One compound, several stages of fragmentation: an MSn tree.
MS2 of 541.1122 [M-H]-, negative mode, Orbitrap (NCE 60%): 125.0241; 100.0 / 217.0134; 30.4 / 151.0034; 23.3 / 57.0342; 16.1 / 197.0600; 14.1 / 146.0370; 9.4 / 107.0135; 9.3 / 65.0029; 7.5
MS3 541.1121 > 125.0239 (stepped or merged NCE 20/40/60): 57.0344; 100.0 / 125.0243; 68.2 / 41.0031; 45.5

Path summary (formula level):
C30H21O10- -(C24H16O7)-> C6H5O3-
Suggest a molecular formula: C30H22O10. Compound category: Phenylpropanoids and polyketides > Linear 1,3-diarylpropanoids > Chalcones and dihydrochalcones. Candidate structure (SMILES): O=C(c1c(O)cc(O)cc1O)C(c1coc2cc(O)cc(O)c2c1=O)C(c1ccc(O)cc1)c1ccc(O)cc1. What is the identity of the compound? Chamaechromone. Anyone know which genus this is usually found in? Stellera.
